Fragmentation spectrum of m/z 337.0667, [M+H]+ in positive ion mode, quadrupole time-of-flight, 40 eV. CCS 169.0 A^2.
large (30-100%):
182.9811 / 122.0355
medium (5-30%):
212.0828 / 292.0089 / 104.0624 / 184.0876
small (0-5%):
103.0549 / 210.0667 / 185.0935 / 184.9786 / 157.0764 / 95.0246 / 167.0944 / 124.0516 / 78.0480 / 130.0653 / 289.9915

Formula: C14H17BrN4O
Smiles: Cc1cccc(CNc2[nH]ncc2C(=O)N(C)C)c1Br
